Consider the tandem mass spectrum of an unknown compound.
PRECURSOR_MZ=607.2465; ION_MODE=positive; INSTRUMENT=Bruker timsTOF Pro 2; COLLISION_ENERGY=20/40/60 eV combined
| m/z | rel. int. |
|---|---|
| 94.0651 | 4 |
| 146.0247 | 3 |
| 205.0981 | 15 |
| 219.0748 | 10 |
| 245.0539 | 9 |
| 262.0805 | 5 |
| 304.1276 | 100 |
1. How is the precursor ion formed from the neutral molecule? [2M+H]+
2. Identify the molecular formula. C13H16F3N3O2
3. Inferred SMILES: CC(C)NC(=O)Nc1cccc(C(=O)NCC(F)(F)F)c1
